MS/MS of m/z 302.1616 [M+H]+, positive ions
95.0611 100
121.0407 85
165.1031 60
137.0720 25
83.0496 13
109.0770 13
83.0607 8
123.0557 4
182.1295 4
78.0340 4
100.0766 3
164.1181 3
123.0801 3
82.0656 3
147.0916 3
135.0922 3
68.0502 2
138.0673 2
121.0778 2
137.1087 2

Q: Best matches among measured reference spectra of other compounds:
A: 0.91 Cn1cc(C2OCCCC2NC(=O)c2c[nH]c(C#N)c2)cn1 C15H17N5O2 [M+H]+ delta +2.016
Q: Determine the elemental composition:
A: C15H19N5O2
Q: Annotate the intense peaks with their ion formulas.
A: 165.1031 C9H13N2O+; 137.0720 C7H9N2O+; 123.0557 C6H7N2O+; 121.0407 C6H5N2O+; 109.0770 C6H9N2+; 95.0611 C5H7N2+; 83.0607 C4H7N2+; 83.0496 C5H7O+
Q: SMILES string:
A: Cn1cc(C2OCCCC2NC(=O)Nc2cccnc2)cn1
Q: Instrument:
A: Bruker timsTOF Pro 2
Q: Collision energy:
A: 40 eV
Q: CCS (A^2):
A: 170.9
